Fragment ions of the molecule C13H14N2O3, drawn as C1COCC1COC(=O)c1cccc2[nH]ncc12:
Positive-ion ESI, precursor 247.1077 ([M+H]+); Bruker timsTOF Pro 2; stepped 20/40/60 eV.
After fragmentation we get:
90.034 ... 14, 92.050 ... 14, 117.045 ... 24 C7H5N2+, 119.061 ... 14 C7H7N2+,
145.040 ... 100 C8H5N2O+, 163.050 ... 19 C8H7N2O2+, 247.108 ... 3 C13H15N2O3+
CCS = 157.9
